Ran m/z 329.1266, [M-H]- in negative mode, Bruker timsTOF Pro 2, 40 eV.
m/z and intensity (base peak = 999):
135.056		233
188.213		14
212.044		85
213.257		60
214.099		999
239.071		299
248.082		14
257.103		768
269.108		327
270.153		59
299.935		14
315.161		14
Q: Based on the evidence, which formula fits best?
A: C16H18N4O4
Q: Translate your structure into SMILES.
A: Cc1nn(C)cc1C(=O)Nc1ccc(C(=O)NCCC(=O)O)cc1
